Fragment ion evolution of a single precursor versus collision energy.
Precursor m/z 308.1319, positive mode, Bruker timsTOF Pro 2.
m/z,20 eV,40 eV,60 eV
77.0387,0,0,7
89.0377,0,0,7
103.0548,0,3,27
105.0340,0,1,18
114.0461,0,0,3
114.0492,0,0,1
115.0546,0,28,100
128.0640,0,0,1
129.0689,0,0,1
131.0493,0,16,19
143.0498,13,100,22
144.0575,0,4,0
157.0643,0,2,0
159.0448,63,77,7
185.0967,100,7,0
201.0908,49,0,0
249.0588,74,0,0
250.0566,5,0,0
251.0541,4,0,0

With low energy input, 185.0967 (C13H13O+) is the prominent product ion; with high energy input, 115.0546 (C9H7+) is.
adduct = [M+H]+
fragments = 249.0588 C13H13O3S+; 185.0967 C13H13O+; 143.0498 C10H7O+; 115.0546 C9H7+
formula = C16H21NO3S
smiles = CCCOc1ccc(S(=O)(=O)NC(C)C)c2ccccc12
